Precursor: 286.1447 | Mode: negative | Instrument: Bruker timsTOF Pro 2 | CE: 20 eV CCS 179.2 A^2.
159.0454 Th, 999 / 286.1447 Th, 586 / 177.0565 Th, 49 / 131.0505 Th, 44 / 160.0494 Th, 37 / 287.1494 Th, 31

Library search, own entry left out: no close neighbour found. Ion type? [M-H]-. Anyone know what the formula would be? C17H21NO3. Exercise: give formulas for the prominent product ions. 159.0454 C10H7O2-, 131.0505 C9H7O-. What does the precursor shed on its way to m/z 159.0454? C7H13NO. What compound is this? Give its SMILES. O=C(C1CCc2cccc(O)c21)N1CCCC2CC21CO.
